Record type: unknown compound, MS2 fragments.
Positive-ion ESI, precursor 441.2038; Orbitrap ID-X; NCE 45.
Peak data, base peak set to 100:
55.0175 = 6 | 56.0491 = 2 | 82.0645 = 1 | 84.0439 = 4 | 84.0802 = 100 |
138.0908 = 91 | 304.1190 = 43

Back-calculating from [M+H]+, 441.2038 - 1.0073 yields a neutral mass of 440.1965 Da.
Within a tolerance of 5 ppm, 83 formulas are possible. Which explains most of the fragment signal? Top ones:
C25H24N6O2 +1.0 ppm, 100%
C18H30F2N2O8 -1.1 ppm, 100%
C17H25F5N6O2 +1.4 ppm, 100%
C21H29FN2O7 +1.5 ppm, 100%
C22H25FN6O3 -1.6 ppm, 100%
Equal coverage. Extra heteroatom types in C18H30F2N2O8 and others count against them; C25H24N6O2 stands (+1.0 ppm, RDBE 17).
Interpretation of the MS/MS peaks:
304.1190 C17H14N5O+, loss of C8H11NO
138.0908 C8H12NO+, loss of C17H13N5O
84.0802 C5H10N+, loss of C20H15N5O2; tetrahydropyridinium (piperidine type)
84.0439 C4H6NO+, loss of C21H19N5O
55.0175 C3H3O+, loss of C22H22N6O
Substructures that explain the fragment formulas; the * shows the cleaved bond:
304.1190 *n1nc(-c2ccc(Oc3ccccc3)cc2)c2c(N)ncnc21
138.0908 *C1CCCN(C(=O)C=C)C1
84.0802 *C1CCCN(*)C1
55.0175 *C(=O)C=C
Thus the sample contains Ibrutinib (C25H24N6O2), drawn as C=CC(=O)N1CCCC(n2nc(-c3ccc(Oc4ccccc4)cc3)c3c(N)ncnc32)C1.
Mirror-image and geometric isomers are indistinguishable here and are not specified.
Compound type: Benzene and substituted derivatives / Diphenylethers
